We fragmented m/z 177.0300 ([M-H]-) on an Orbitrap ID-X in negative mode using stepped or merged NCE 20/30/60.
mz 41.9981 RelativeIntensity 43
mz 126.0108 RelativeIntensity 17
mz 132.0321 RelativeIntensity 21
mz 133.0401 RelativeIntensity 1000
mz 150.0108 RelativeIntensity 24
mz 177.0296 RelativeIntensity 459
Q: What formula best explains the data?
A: C8H6N2O3
Q: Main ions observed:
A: 133.0401 C7H5N2O-, 41.9981 CNO-
Q: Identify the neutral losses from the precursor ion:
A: CO2 (carbon dioxide) to 133.0401
Q: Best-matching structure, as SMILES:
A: O=C(O)c1ccc2[nH]c(=O)[nH]c2c1
